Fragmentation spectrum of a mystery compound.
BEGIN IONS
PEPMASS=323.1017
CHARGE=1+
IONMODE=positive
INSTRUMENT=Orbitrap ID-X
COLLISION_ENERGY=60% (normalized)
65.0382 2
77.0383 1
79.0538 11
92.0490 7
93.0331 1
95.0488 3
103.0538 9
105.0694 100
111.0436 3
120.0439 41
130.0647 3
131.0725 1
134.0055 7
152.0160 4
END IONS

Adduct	[M+H]+
Neutral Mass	322.0951
Formula	C16H16F2N2OS
Rdbe	9
Class	Benzenoids > Benzene and substituted derivatives > N-phenylthioureas
Groups	aniline nitrogen, benzene ring
Smiles	c1(NC(=S)NCCc2ccccc2)ccccc1OC(F)F
Name	1-(2-Difluoromethoxy-phenyl)-3-phenethyl-thiourea
